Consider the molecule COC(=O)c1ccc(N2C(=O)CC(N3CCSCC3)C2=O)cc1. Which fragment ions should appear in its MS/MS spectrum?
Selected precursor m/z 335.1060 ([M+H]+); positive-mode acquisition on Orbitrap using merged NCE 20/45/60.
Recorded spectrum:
102.037 12 C4H8NS+
130.068 20 C6H12NS+
142.032 8 C6H8NOS+
156.047 11 C7H10NOS+
233.092 9 C12H13N2O3+
261.087 11 C13H13N2O4+
307.111 27 C15H19N2O3S+
335.106 100 C16H19N2O4S+
